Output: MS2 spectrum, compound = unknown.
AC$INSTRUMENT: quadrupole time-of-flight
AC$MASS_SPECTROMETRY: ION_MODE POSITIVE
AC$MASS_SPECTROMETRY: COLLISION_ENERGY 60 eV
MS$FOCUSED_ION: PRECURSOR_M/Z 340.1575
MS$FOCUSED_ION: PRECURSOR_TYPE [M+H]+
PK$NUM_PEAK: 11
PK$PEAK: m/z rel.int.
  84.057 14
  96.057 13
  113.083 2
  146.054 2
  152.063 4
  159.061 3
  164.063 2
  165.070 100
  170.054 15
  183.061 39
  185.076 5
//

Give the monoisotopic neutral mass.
339.1495
Give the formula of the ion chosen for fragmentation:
C18H19FN5O+
Major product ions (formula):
183.061 C13H8F+; 165.070 C13H9+; 84.057 C3H6N3+
Assign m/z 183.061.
C13H8F+
Going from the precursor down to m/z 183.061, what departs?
C5H11N5O
What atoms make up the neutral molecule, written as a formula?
C18H18FN5O
Rings/DBs:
12
What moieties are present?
urea; benzene ring; aryl fluoride
Which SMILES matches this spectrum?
Cn1ncnc1CNC(=O)NC(c1ccccc1)c1cccc(F)c1
